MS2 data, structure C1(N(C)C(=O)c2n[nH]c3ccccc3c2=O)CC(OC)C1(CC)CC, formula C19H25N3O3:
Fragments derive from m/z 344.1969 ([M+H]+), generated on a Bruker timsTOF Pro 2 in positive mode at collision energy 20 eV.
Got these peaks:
strong (>30%): 204.077 344.197
medium (5-30%): 99.081 109.101 141.128 173.035 186.067 312.171
